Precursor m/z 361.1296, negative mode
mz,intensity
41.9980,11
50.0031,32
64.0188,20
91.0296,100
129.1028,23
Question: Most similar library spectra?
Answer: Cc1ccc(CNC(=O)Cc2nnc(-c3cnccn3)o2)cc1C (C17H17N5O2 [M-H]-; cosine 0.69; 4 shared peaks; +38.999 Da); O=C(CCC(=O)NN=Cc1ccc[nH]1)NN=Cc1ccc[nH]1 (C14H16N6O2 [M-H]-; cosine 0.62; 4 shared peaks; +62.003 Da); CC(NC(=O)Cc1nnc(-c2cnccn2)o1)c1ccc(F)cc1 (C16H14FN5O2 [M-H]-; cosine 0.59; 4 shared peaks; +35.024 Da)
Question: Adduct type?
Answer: [M+Cl]-
Question: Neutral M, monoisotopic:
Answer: 326.1604
Question: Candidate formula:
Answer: C15H18N8O
Question: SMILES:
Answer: CN1CC(NC(=O)c2ccn3nnnc3c2)C(c2cncn2C)C1
Question: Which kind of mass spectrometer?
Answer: Orbitrap ID-X
Question: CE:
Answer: 60% (normalized)
